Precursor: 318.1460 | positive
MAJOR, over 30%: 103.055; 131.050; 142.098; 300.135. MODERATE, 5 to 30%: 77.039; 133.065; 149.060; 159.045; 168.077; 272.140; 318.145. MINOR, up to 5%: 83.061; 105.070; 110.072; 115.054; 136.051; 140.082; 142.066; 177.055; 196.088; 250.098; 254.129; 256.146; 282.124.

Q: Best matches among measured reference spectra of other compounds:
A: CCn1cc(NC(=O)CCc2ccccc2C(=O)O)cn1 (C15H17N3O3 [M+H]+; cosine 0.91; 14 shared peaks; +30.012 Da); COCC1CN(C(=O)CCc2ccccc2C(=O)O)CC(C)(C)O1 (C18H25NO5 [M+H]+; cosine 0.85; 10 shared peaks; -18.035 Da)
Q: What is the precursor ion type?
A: [M+H]+
Q: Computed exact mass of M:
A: 317.1376
Q: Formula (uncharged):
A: C16H19N3O4
Q: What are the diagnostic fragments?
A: 77.039 = phenyl
Q: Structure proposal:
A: COCCn1cc(NC(=O)CCc2ccccc2C(=O)O)cn1
Q: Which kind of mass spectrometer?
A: Bruker timsTOF Pro 2
Q: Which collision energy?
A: stepped 20/40/60 eV
Q: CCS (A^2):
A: 178.1
